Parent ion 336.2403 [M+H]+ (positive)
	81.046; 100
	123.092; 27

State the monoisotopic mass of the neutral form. 335.2321. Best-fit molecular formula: C17H29N5O2. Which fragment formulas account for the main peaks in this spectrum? 123.092 C7H11N2+; 81.046 C4H5N2+. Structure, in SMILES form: CCCn1cc(CN2CCCN(C(=O)N3CCOCC3)CC2)cn1. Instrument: Bruker timsTOF Pro 2. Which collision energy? 60 eV. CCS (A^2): 183.6.
